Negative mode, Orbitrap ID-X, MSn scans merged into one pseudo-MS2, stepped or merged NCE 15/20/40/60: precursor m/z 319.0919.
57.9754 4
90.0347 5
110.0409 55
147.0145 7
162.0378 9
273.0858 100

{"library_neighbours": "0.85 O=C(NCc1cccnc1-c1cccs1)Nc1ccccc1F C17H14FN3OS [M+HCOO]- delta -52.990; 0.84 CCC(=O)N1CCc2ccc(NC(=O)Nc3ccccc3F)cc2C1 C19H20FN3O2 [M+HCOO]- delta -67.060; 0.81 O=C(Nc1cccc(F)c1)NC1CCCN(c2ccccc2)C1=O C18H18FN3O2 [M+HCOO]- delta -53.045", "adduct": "[M+HCOO]-", "formula": "C15H15FN2S", "fragments": "273.0858 C15H14FN2S-; 162.0378 C9H8NS-; 147.0145 C8H5NS-; 110.0409 C6H5FN-; 90.0347 C6H4N-", "rdbe": "9", "smiles": "CC(NC(=S)Nc1ccc(F)cc1)c1ccccc1", "name": "N-(4-fluorophenyl)-N'-(1-phenylethyl)thiourea"}
